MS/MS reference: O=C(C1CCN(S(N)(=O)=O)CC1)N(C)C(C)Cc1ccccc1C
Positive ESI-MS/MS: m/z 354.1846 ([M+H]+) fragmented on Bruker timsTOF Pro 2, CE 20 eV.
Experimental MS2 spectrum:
mz[354.1851]=100 = C17H28N3O3S+
mz[337.1585]=20 = C17H25N2O3S+
mz[275.2121]=5 = C17H27N2O+
mz[222.0912]=35
mz[205.0647]=21
mz[191.0491]=21
mz[164.1437]=42 = C11H18N+
mz[163.0542]=8
mz[133.1016]=62 = C10H13+
mz[125.1074]=4 = C7H13N2+
mz[105.0704]=28 = C8H9+
Collision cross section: 180.1
